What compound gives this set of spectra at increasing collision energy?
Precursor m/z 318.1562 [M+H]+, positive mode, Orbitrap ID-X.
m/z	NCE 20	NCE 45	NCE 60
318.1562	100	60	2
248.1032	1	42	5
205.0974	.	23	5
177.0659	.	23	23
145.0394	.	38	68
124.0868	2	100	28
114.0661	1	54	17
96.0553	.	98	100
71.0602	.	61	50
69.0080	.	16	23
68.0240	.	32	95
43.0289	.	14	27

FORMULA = C15H19N5O3
SMILES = CCNc1nc(NCC)nc(Oc2ccc(C(=O)OC)cc2)n1
